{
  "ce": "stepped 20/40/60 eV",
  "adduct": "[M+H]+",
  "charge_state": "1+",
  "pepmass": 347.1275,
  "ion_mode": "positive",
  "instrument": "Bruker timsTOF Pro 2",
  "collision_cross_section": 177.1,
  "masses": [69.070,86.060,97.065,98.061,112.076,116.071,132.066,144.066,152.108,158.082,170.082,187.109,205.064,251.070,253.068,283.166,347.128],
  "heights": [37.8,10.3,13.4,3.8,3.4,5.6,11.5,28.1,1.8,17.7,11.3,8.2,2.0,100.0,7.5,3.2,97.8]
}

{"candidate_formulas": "C14H22N2O6S (+1.1 ppm), C10H16ClFN10O (+6.1 ppm), C8H20F2N8OS2 (+9.4 ppm); 90 CHNOPSFCl formulas within 10 ppm", "formula": "C14H22N2O6S", "fragments": "251.070 C8H15N2O5S+; 132.066 C5H10NO3+; 116.071 C5H10NO2+; 112.076 C6H10NO+; 98.061 C5H8NO+; 97.065 C6H9O+; 86.060 C4H8NO+; 69.070 C5H9+", "groups": "carboxylic acid; amide; sulfonamide; morpholine", "smiles": "O=C(O)C1CN(S(=O)(=O)C2CN(C(=O)C3CCCC3)C2)CCO1"}
